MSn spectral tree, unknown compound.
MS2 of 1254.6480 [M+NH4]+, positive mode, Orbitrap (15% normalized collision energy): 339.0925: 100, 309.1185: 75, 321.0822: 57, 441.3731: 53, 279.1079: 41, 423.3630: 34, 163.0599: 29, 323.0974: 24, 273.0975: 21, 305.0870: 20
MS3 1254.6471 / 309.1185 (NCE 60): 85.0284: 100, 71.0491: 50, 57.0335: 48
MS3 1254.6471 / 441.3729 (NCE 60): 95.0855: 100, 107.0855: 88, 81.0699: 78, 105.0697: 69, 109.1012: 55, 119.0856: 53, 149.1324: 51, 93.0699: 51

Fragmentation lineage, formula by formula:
C59H100NO27+, minus C47H79NO18 gives C12H21O9+
C59H100NO27+, minus C29H51NO25 gives C30H49O2+
Q: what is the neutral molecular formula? C59H96O27
Biosynthesis-based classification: Terpenoids > Triterpenoids
Compound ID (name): Primulic acid 2
Report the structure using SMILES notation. CC1OC(OC2C(OC3C(O)C(C(=O)O)OC(OC4CCC5(C)C(CCC6(C)C5CCC57OCC8(CCC(C)(C)CC85)C(O)CC67C)C4(C)C)C3OC3OC(CO)C(OC4OCC(O)C(O)C4O)C(O)C3O)OC(CO)C(O)C2O)C(O)C(O)C1O
What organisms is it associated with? Primula veris
